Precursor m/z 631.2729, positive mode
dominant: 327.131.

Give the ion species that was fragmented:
[2M+Na]+
Based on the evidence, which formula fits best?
C16H20N2O4
Which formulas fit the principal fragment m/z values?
327.131 C16H20N2NaO4+
Instrument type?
Bruker timsTOF Pro 2
Energy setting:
20/40/60 eV combined
Collision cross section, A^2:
241.2
